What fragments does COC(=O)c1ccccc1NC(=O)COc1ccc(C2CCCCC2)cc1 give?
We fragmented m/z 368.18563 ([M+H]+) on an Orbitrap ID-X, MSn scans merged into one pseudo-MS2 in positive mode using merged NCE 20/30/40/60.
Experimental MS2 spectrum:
(336.15927 100) C21H22NO3+
(254.08106 17) C15H12NO3+
(236.07062 85) C15H10NO2+
(208.07574 12) C14H10NO+
(190.06492 9) C14H8N+
(180.08070 20) C13H10N+
(161.04672 12) C9H7NO2+
(132.04395 12) C8H6NO+
(130.03985 9)
(130.02865 13) C8H4NO+
(55.05399 9) C4H7+
